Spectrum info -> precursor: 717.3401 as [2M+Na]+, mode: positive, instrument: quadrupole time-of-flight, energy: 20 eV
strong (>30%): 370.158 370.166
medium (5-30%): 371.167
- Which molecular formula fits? C20H21N5O
- Annotation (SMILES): Cc1c(NC(=O)c2cnnc(-c3ccccc3)c2)cnn1C1CCCC1
